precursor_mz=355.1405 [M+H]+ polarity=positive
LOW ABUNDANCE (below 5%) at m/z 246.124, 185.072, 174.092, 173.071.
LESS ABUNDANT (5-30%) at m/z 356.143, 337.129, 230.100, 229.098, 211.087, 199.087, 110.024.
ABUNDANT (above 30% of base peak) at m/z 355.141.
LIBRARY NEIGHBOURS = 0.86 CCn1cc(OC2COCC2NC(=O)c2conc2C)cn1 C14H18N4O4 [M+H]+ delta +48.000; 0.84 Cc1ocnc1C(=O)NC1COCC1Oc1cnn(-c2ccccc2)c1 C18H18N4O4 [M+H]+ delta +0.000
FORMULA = C18H18N4O4
SMILES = Cc1nocc1C(=O)NC1COCC1Oc1cnn(-c2ccccc2)c1
INSTRUMENT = Bruker timsTOF Pro 2
COLLISION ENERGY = 20 eV
CCS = 183.4
